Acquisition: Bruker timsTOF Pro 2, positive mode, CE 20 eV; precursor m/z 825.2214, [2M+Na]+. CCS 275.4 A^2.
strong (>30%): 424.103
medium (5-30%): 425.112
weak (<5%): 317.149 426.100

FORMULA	C18H19N5O4S
